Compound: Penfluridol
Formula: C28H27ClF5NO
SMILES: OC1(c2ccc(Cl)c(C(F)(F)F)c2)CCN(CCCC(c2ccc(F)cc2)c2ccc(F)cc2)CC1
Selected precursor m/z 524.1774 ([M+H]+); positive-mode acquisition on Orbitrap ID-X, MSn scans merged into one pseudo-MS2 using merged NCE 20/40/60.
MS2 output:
57.013:16 83.029:35 103.054:8 109.045:100 149.076:19 183.060:62 201.051:9 203.066:25
